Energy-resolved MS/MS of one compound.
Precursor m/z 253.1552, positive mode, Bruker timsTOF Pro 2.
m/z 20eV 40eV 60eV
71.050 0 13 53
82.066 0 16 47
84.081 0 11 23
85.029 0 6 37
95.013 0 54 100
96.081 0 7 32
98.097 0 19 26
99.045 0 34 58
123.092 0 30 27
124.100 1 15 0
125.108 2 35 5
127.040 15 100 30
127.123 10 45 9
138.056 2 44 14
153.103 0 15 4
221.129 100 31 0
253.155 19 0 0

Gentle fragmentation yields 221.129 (C12H17N2O2+) as the main ion, while stronger fragmentation makes 95.013 (C5H3O2+) the main ion.
1. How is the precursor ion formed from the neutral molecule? [M+H]+
2. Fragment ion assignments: 221.129 C12H17N2O2+, 153.103 C8H13N2O+, 138.056 C7H8NO2+, 127.123 C7H15N2+, 127.040 C6H7O3+, 125.108 C7H13N2+, 124.100 C7H12N2+, 123.092 C7H11N2+
3. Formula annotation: C13H20N2O3
4. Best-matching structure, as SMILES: COC(=O)C1CC1C(=O)N1CCN(C2CC2)CC1
